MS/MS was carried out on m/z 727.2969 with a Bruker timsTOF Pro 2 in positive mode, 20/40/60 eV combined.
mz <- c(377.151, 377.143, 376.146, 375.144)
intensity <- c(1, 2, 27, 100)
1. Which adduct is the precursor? [2M+Na]+
2. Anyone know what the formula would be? C19H20N4O3
3. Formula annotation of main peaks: 375.144 C19H20N4NaO3+
